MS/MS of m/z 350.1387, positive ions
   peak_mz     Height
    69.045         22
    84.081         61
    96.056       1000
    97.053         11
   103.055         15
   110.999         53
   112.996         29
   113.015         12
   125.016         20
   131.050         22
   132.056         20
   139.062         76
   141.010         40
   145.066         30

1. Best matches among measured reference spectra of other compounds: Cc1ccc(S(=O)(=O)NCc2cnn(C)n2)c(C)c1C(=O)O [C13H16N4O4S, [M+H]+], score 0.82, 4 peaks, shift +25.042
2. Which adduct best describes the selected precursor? [M+H]+
3. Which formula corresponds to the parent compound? C16H20ClN5O2
4. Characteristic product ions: 125.016 = chlorobenzyl; 84.081 = tetrahydropyridinium (piperidine type)
5. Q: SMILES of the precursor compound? n1(C)ncnc1CNC(=O)N1CCC(Oc2ccccc2Cl)CC1
6. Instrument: Bruker timsTOF Pro 2
7. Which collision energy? 60 eV
8. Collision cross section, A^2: 177.8
